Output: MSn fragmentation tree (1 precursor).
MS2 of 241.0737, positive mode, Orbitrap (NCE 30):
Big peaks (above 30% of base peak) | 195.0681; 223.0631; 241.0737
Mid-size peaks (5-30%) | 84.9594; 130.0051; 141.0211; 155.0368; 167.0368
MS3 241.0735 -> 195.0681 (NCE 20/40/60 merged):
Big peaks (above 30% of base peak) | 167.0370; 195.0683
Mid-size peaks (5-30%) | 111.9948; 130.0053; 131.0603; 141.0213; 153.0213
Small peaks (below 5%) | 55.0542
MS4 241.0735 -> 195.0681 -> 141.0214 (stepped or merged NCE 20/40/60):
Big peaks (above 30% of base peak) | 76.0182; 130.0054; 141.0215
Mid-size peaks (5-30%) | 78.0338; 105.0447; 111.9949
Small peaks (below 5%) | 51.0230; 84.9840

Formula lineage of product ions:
C11H14ClN2O2+ -(CH2O2)-> C10H12ClN2+ -(C4H6)-> C6H6ClN2+
1. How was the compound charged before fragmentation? [M+H]+
2. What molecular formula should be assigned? C11H13ClN2O2
3. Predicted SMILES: O=C(O)C1CCCN(c2ncccc2Cl)C1
